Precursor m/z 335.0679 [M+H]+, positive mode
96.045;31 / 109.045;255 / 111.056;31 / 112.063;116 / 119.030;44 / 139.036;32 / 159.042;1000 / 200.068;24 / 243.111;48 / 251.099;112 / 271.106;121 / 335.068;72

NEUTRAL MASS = 334.0599
CANDIDATE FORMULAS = C15H17ClF2O2S (+0.1 ppm), C13H13F3N2O3S (+2.2 ppm), C11H17ClF2O7 (-7.4 ppm), C15H12ClFN4O2 (-8.0 ppm), C13H10F4N2O4 (+8.8 ppm); 105 CHNOPSFCl formulas within 10 ppm
FORMULA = C13H13F3N2O3S
SMILES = Cc1noc(NS(=O)(=O)Cc2cccc(C(F)(F)F)c2)c1C
INSTRUMENT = Bruker timsTOF Pro 2
COLLISION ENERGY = 20/40/60 eV combined
CCS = 164.5
